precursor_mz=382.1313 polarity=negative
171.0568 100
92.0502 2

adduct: [M-H]-
neutral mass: 383.1382
candidate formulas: C22H17N5O2 (+0.9 ppm), C17H23FN3O4P (-6.4 ppm), C19H18F5N3 (-9.2 ppm); 100 CHNOPSFCl formulas within 10 ppm
formula: C22H17N5O2
rdbe: 17
smiles: c1cccc(-n2nc(C(=O)Nc3cccc(-c4ccnc(C)n4)c3)ccc2=O)c1
instrument: Bruker timsTOF Pro 2
collision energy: 40 eV
ccs: 203.3
